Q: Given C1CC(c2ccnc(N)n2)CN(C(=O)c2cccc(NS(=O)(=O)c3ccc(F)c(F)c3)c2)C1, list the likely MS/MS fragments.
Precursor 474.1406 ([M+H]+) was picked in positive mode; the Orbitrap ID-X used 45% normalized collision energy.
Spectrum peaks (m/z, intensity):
91.0416 4
119.0365 13
120.0807 3 C8H10N+
136.0869 12 C7H10N3+
145.0759 3 C9H9N2+
147.0790 8 C8H9N3+
148.0868 7 C8H10N3+
150.1024 2 C8H12N3+
160.9867 10 C6H3F2OS+
161.0947 7 C9H11N3+
162.1025 94 C9H12N3+
176.9817 6 C6H3F2O2S+
177.1134 4 C9H13N4+
286.0343 2
296.0187 100 C13H8F2NO3S+
296.1499 3 C16H18N5O+
